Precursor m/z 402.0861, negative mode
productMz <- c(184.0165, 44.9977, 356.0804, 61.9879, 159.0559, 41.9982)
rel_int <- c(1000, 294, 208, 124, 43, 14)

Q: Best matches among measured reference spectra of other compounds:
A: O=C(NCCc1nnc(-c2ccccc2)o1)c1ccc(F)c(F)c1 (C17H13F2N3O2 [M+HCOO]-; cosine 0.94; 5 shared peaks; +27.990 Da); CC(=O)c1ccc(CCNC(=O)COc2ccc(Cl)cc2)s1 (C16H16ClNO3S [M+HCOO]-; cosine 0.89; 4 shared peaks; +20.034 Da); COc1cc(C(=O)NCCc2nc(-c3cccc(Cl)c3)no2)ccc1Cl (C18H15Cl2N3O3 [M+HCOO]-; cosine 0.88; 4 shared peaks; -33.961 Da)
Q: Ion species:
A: [M+HCOO]-
Q: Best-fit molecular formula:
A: C18H16ClN3O3
Q: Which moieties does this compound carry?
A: amide, methoxy, benzene ring, aryl chloride
Q: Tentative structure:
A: C(CNC(=O)c1cc(Cl)cc(OC)c1)c1nnc(-c2ccccc2)o1
Q: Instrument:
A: Orbitrap ID-X
Q: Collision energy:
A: NCE 20%
